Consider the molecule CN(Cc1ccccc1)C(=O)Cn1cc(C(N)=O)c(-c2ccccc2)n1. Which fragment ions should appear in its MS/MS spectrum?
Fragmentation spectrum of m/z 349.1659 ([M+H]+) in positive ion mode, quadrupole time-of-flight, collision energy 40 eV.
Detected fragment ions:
-----
mz=91.055; abundance=1.000
mz=169.077; abundance=0.043
mz=171.056; abundance=0.059
mz=183.056; abundance=0.025
mz=242.093; abundance=0.076
mz=247.124; abundance=0.049
-----
